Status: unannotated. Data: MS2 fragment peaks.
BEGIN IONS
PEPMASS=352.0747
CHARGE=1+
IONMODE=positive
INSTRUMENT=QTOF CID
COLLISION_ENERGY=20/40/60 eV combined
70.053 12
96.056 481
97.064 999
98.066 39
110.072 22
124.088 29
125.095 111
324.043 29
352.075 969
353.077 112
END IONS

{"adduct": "[M+H]+", "formula": "C13H13F4N3O2S", "groups": "aniline nitrogen; sulfonamide; benzene ring; pyrazole; trifluoromethyl; aryl fluoride", "smiles": "O=S(=O)(Nc1c(C)cnn1CC)c1ccc(C(F)(F)F)cc1F", "name": "N-(1-ethyl-4-methyl-1H-pyrazol-5-yl)-2-fluoro-4-(trifluoromethyl)benzene-1-sulfonamide"}
